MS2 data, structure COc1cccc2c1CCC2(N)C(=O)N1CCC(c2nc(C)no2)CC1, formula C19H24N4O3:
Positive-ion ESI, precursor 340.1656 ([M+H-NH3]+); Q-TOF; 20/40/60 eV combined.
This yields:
[89.039,3] C7H5+
[112.077,2] C6H10NO+
[115.055,100] C9H7+
[117.071,5] C9H9+
[145.066,71] C10H9O+
[168.114,20] C8H14N3O+
[173.060,62] C11H9O2+
[340.166,33] C19H22N3O3+
Collision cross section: 189.5
